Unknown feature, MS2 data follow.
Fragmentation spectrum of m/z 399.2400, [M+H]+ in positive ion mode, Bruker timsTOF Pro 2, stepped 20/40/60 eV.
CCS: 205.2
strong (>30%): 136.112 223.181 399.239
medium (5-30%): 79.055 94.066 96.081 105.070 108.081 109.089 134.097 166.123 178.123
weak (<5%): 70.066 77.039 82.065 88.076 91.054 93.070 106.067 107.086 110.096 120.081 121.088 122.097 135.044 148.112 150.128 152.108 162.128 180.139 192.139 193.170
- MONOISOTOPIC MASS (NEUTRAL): 398.2318
- From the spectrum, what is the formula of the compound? C22H30N4O3
- Which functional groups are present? methoxy, tertiary amine, benzene ring, piperidine, pyrrolidine
- Propose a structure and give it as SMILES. C1OCC2C1N(CC)CC21CCN(Cc2nnc(-c3cccc(OC)c3)o2)CC1
